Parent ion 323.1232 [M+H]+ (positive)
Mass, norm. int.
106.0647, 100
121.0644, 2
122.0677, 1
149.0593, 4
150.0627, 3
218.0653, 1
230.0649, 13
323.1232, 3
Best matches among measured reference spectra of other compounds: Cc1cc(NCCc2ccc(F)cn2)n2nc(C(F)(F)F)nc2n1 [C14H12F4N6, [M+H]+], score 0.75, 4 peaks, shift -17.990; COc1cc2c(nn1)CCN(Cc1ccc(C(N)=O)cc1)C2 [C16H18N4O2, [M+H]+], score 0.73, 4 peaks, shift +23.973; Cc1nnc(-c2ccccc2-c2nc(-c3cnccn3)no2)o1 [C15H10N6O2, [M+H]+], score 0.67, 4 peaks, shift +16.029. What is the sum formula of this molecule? C14H13F3N6. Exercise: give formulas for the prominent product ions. 230.0649 C8H7F3N5+, 106.0647 C7H8N+. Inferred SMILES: c1cc2nnc(C(F)(F)F)n2nc1N(C)CCc1ccncc1. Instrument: Orbitrap ID-X. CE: 30% (normalized).
